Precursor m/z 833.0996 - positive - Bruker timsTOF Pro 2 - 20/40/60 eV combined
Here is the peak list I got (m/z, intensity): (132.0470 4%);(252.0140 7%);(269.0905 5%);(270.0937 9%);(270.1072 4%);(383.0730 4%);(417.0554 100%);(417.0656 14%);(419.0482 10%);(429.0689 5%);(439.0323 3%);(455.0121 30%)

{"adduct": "[2M+H]+", "formula": "C17H15F3N2O3S2", "precursor_ion": "C34H31F6N4O6S4+", "name": "N-(prop-2-yn-1-yl)-2-[4-(thiophene-2-sulfonamido)phenyl]-N-(2,2,2-trifluoroethyl)acetamide", "smiles": "C#CCN(CC(F)(F)F)C(=O)Cc1ccc(NS(=O)(=O)c2cccs2)cc1"}
